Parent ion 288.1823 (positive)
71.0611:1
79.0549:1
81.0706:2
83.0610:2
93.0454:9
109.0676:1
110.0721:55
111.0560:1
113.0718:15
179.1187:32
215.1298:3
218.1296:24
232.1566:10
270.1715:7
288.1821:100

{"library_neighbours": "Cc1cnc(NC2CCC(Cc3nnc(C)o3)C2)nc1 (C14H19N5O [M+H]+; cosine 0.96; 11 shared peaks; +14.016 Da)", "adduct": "[M+H]+", "formula": "C15H21N5O", "neutral_losses": "H2O (water) to 270.1715", "smiles": "CCc1nnc(CC2CCC(Nc3ncc(C)cn3)C2)o1", "instrument": "Bruker timsTOF Pro 2", "collision_energy": "20/40/60 eV combined", "ccs": "167.6"}
